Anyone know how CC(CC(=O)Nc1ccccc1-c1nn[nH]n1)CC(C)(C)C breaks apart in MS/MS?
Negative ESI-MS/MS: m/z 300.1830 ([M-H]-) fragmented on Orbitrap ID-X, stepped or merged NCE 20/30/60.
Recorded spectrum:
300.182 999
272.176 649
244.170 146
156.138 48
145.053 46
139.112 42
131.037 44
104.050 528
103.042 225
102.034 22
